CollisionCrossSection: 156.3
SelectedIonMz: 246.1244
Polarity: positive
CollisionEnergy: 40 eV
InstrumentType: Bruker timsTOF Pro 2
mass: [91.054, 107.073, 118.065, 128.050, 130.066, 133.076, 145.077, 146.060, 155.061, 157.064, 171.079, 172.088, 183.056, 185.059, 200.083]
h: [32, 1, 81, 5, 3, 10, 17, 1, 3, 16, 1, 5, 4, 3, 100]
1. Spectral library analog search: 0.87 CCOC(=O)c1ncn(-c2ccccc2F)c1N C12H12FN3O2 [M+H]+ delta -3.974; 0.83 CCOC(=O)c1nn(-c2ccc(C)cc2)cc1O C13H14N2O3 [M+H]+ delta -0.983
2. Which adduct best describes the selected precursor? [M+H]+
3. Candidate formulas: C13H15N3O2 (+2.8 ppm), C12H20ClNO2 (-4.6 ppm), C7H17F2N3O4 (-6.5 ppm), C8H15F4N3O (+8.2 ppm); 10 CHNOPSFCl formulas within 10 ppm
4. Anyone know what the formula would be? C13H15N3O2
5. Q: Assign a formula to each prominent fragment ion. 200.083 C11H10N3O+; 183.056 C11H7N2O+; 172.088 C10H10N3+; 155.061 C10H7N2+; 91.054 C7H7+
6. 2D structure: CCOC(=O)c1ncn(-c2ccc(C)cc2)c1N
7. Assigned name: ethyl 5-amino-1-(4-methylphenyl)-1H-imidazole-4-carboxylate
